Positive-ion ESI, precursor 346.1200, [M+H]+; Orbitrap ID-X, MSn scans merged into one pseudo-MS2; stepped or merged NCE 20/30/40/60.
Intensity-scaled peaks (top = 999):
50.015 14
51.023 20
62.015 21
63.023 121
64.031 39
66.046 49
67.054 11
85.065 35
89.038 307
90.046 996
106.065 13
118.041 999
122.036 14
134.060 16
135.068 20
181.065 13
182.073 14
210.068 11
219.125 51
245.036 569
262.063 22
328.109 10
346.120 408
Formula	C19H20ClNO3
Name	4-[(4-chlorophenoxy)methyl]-N-(tetrahydro-2-furanylmethyl)benzamide
Smiles	O=C(NCC1CCCO1)c1ccc(COc2ccc(Cl)cc2)cc1
